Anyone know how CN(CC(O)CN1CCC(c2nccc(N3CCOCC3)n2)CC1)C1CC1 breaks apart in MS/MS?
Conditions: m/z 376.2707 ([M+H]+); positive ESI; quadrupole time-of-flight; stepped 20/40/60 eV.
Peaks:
84.0809 15
86.0966 26
94.0654 3
96.0806 4
128.1072 10
130.1228 13
166.0981 8
203.1059 2
204.1136 12
218.1290 20
230.1301 6
232.1450 43
261.1716 86
291.1819 10
305.1974 20
376.2713 100
CCS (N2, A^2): 200.5
